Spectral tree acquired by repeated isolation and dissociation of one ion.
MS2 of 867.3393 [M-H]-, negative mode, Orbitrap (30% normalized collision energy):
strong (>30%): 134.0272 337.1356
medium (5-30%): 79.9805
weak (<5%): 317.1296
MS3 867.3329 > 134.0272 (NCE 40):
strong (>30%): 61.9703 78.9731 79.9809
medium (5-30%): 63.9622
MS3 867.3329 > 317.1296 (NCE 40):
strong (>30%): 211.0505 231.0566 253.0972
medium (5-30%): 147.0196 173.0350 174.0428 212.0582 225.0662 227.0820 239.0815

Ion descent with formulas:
C40H51F4N6O9S- -(C36H43F4N5O7)-> C4H8NO2S-
- Molecular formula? C40H52F4N6O9S
- What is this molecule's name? Voxilaprevir
- Structure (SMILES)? C1(C(=O)NC2(C(=O)NS(=O)(=O)C3(C)CC3)CC2C(F)F)C(CC)C2CN1C(=O)C(C(C)(C)C)NC(=O)OC1CC1CCCCC(F)(F)c1nc3ccc(OC)cc3nc1O2
